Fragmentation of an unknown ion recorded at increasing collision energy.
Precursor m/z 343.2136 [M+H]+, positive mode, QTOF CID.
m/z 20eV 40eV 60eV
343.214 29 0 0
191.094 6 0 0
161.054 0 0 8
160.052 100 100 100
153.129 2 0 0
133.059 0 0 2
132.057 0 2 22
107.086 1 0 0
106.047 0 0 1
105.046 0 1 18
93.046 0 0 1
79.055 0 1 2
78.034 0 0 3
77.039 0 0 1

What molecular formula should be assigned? C19H26N4O2. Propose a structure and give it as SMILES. CCOC1CC(N(C)C(=O)c2cnn3ccc(C)nc23)C12CCCC2.
